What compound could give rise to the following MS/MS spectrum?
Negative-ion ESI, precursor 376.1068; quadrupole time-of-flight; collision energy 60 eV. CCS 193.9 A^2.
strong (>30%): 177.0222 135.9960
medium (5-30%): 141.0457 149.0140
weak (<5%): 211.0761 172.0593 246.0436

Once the [M-H]- adduct is accounted for, M = 376.1068 + 1.0073 = 377.1141 Da.
10 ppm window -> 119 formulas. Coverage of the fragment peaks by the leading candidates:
C18H20ClN3O4 -0.4 ppm, 99%
C17H20FN5S2 -0.9 ppm, 100%
C16H16FN5O5 +1.4 ppm, 100%
C19H15F4N3O -2.8 ppm, 100%
Although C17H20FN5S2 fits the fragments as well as C18H20ClN3O4 does, the formula is C18H20ClN3O4 (-0.4 ppm, RDBE 10).
Fragment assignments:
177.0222 C9H6ClN2-, loss of C9H13NO4
149.0140 C10HN2-, loss of C8H18ClNO4
141.0457 C9H5N2-, loss of C9H14ClNO4
Which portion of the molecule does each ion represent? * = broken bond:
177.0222 *c1cc(-c2ccc(Cl)cc2)n[nH]1
141.0457 *c1ccc(-c2cc(*)[nH]n2)cc1
Match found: C18H20ClN3O4 / c1(Cl)ccc(-c2cc(C(=O)N(CCC(=O)O)C3CCOCC3)[nH]n2)cc1
